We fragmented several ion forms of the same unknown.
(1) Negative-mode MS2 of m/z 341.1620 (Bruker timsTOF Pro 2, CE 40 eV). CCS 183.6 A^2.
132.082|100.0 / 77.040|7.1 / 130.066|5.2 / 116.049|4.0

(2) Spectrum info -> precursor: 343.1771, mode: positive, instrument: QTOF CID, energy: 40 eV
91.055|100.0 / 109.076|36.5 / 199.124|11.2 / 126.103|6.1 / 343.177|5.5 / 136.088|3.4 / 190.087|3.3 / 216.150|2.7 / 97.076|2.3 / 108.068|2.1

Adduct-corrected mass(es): 342.1693 from 341.1620 as [M-H]-; 342.1698 from 343.1771 as [M+H]+.
1. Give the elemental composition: C18H22N4O3
2. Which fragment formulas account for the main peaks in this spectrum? from the [M-H]- precursor, 132.082 C9H10N-, 130.066 C9H8N-, 116.049 C8H6N-, 77.040 C6H5-
3. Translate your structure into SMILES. Cn1ccnc1CCNC(=O)C1COCC(=O)N1Cc1ccccc1
